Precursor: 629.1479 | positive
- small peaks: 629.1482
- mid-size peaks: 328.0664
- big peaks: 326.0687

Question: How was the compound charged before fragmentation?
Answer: [2M+Na]+
Question: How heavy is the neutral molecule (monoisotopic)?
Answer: 303.0790
Question: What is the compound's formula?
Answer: C13H13N5O2S
Question: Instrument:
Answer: Bruker timsTOF Pro 2
Question: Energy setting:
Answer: 20 eV
Question: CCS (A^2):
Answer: 225.8
